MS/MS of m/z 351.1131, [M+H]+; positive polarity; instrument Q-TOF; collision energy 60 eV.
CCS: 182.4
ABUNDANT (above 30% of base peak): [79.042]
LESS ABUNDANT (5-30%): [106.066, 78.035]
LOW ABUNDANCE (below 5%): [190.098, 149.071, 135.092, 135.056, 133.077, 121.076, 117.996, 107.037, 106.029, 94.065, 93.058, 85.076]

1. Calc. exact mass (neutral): 350.1049
2. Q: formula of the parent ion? C15H19N4O4S+
3. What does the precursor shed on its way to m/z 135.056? C8H12N2O3S
4. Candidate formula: C15H18N4O4S
5. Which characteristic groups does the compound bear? amide; sulfonamide; pyridine; piperazine
6. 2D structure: Cc1noc(C)c1S(=O)(=O)N1CCN(C(=O)c2ccncc2)CC1
